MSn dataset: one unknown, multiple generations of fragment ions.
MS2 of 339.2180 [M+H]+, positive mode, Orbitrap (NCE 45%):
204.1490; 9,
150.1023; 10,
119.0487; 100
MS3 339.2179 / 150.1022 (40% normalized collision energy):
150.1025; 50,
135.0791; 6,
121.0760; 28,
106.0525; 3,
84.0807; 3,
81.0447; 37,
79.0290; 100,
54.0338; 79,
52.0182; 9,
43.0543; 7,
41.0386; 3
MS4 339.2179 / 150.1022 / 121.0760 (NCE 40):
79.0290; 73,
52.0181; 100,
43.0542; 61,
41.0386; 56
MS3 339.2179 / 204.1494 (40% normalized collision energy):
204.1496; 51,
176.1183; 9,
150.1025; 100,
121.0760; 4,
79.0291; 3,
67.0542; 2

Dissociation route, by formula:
C20H27N4O+, minus C12H15NO gives C8H12N3+, minus CH3N gives C7H9N2+
C20H27N4O+, minus C8H9NO gives C12H18N3+
Neutral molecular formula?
C20H26N4O
Annotated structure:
c1(N2CCC(NC(=O)c3ccccc3C)CC2)ccnc(C(C)C)n1
